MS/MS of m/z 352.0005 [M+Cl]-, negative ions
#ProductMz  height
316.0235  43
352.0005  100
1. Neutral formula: C13H16ClNO2S2
2. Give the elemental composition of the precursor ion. C13H16Cl2NO2S2-
3. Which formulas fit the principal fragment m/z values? 316.0235 C13H15ClNO2S2-
4. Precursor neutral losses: ClH (hydrogen chloride) to 316.0235
5. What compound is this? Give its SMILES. O=C(NCC1(O)CSCCSC1)c1cccc(Cl)c1
6. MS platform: Orbitrap ID-X
7. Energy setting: NCE 15%
